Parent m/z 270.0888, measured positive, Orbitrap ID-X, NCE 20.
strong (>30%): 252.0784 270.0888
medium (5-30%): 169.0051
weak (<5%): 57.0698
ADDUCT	[M+H]+
FORMULA	C13H16ClNO3
FRAGMENTS	252.0784 C13H15ClNO2+; 169.0051 C8H6ClO2+; 57.0698 C4H9+
DIAGNOSTIC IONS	57.0698 = butyl cation
SMILES	CC(C)(C)C(=O)NCc1ccc(Cl)c(C(=O)O)c1
